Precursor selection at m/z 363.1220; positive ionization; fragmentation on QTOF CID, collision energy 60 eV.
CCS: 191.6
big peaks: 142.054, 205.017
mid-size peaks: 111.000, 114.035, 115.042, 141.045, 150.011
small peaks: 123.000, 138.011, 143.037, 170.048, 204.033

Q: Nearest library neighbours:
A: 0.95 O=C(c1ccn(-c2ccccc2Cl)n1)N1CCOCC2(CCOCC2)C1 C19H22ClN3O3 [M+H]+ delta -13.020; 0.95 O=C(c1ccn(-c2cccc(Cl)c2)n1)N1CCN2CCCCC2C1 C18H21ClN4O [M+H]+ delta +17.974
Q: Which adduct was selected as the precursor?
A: [M+H]+
Q: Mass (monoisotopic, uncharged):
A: 362.1146
Q: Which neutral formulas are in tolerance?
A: C17H19ClN4O3 (+0.4 ppm), C10H15F5N6O3 (+5.9 ppm), C10H24ClFN6OS2 (+6.0 ppm); 113 CHNOPSFCl formulas within 10 ppm
Q: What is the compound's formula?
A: C17H19ClN4O3
Q: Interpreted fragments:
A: 205.017 C10H6ClN2O+, 141.045 C9H5N2+, 111.000 C6H4Cl+
Q: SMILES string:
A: CC(C)NC(=O)OC1CN(C(=O)c2ccn(-c3ccccc3Cl)n2)C1
